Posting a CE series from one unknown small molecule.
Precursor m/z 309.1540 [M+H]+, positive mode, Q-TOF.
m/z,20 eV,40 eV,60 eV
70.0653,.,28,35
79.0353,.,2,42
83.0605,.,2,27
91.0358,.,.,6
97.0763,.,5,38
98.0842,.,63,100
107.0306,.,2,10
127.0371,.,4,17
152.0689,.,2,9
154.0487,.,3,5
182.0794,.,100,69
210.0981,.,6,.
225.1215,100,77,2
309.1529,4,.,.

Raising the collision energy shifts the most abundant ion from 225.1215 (C9H16F3N2O+) to 98.0842 (C5H10N2+).
{"fragments": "225.1215 C9H16F3N2O+, 182.0794 C7H11F3NO+, 127.0371 C4H6F3O+, 107.0306 C4H5F2O+, 98.0842 C5H10N2+, 97.0763 C5H9N2+, 83.0605 C4H7N2+, 79.0353 C3H5F2+", "formula": "C12H19F3N4O2", "smiles": "OC(C)(CN1CCN(C)C(c2nc(C)no2)C1)C(F)(F)F"}
